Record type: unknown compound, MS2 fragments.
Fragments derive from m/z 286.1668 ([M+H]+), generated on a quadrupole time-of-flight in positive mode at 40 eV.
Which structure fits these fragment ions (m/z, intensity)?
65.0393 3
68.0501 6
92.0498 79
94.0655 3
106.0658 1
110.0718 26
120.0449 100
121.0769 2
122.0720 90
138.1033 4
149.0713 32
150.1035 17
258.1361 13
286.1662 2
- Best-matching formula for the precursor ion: C15H20N5O+
- Fragment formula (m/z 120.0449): C7H6NO+
- Deduce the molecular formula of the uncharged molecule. C15H19N5O
- Give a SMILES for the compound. Cc1cncc(C(=O)NCc2nnc(C3CCC3)n2C)c1
